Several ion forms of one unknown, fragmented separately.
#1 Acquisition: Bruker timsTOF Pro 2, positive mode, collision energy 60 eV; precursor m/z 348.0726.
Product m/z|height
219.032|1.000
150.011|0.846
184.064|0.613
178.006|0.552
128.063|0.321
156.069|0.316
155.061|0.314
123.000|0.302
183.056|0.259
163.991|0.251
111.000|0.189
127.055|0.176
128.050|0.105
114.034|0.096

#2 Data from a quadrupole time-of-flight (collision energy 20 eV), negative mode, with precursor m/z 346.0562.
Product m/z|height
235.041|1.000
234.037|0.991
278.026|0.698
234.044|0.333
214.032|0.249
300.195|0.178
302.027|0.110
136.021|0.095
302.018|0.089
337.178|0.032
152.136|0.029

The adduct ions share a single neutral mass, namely 347.0653 from 348.0726 as [M+H]+; 347.0635 from 346.0562 as [M-H]-.
What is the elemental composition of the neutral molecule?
C14H13ClF3N3O2
What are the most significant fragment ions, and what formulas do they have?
from the [M-H]- precursor, 234.044 C11H9ClN3O-
Structure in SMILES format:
Cn1cc(C(=O)NC(CO)C(F)(F)F)c(-c2ccccc2Cl)n1
